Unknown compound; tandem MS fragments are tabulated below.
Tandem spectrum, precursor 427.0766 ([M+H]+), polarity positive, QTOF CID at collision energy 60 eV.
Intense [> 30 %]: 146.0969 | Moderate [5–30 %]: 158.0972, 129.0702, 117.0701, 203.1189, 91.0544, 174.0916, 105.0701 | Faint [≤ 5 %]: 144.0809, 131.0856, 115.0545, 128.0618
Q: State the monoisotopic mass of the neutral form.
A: 426.0691
Q: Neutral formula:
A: C20H19BrN4O2
Q: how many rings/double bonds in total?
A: 13
Q: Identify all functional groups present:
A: amide, tertiary amine, benzene ring, pyrrolidine, aryl bromide
Q: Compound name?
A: 1-{[3-(3-bromophenyl)-1,2,4-oxadiazol-5-yl]methyl}-3-phenylpyrrolidine-3-carboxamide
Q: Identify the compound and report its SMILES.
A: c1ccccc1C1(C(N)=O)CCN(Cc2nc(-c3cccc(Br)c3)no2)C1
